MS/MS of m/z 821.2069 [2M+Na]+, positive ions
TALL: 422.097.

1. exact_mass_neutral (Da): 399.1075
2. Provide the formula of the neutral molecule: C20H21N3O2S2
3. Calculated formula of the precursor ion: C40H42N6NaO4S4+
4. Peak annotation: 422.097 C20H21N3NaO2S2+
5. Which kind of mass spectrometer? Bruker timsTOF Pro 2
6. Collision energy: 40 eV
7. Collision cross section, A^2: 289.5
